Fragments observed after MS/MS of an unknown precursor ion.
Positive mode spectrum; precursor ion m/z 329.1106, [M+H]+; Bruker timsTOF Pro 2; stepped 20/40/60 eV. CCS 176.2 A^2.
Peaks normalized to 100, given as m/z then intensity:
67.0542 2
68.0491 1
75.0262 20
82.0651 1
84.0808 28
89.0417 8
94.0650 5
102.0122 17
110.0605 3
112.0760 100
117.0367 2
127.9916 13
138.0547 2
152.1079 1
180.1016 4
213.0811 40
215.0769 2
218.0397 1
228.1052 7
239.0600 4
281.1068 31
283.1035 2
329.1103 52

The [M+H]+ assignment implies a neutral mass of 329.1106 - 1.0073 = 328.1033 Da.
Accurate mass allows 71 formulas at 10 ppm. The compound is C13H20N4O2S2 (+1.7 ppm, 6 rings plus double bonds).
Fragment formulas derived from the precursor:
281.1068 C12H17N4O2S+, loss of methanethiol (CH4S)
228.1052 C11H18NO2S+, loss of C2H3N3S
213.0811 C8H13N4OS+, loss of C5H8OS
127.9916 C3H2N3OS+, loss of C10H19NOS
112.0760 C6H10NO+, loss of C7H11N3OS2
102.0122 C2H4N3S+, loss of C11H17NO2S
89.0417 C4H9S+, loss of C9H12N4O2S
84.0808 C5H10N+, loss of C8H11N3O2S2; tetrahydropyridinium (piperidine type)
75.0262 C3H7S+, loss of C10H14N4O2S
Fragments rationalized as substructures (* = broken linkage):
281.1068 *C(C)CC(=O)N1CCC(C(=O)Nc2nncs2)CC1
228.1052 *C(=O)C1CCN(C(=O)CC(C)SC)CC1
213.0811 *N1CCC(C(=O)Nc2nncs2)CC1
127.9916 *C(=O)Nc1nncs1
Hence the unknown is CSC(C)CC(=O)N1CCC(C(=O)Nc2nncs2)CC1, corresponding to C13H20N4O2S2.
